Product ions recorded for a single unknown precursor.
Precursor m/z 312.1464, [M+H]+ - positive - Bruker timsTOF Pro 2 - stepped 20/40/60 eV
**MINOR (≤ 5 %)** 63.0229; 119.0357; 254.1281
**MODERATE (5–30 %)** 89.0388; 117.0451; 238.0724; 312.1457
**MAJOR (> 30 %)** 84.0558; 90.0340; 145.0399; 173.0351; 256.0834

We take [M+H]+, so the intact neutral weighs 312.1464 - 1.0073 = 311.1391 Da.
Candidates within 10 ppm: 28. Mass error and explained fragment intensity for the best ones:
C14H22N3O3P -2.4 ppm, 88%
C16H17N5O2 +2.9 ppm, 100%
C13H21ClF3N3 +4.9 ppm, 75%
C11H18ClN9 +5.6 ppm, 100%
Both C16H17N5O2 and C11H18ClN9 account for the product ions equally. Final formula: C16H17N5O2 (+2.9 ppm, RDBE 11).
Fragment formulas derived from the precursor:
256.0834 C12H10N5O2+, loss of C4H8
238.0724 C12H8N5O+, loss of C4H10O
173.0351 C9H5N2O2+, loss of C7H13N3
145.0399 C8H5N2O+, loss of C8H13N3O
117.0451 C7H5N2+, loss of C9H13N3O2
90.0340 C6H4N+, loss of C10H14N4O2
84.0558 C3H6N3+, loss of C13H12N2O2
These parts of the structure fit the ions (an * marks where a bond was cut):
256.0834 *n1nccc1NC(=O)c1n[nH]c2ccccc2c1=O
173.0351 *C(=O)c1n[nH]c2ccccc2c1=O
145.0399 *c1n[nH]c2ccccc2c1=O
84.0558 *Nc1ccnn1*
Verdict: N-[1-(butan-2-yl)-1H-pyrazol-5-yl]-4-oxo-1,4-dihydrocinnoline-3-carboxamide, formula C16H17N5O2, SMILES CCC(C)n1nccc1NC(=O)c1n[nH]c2ccccc2c1=O.
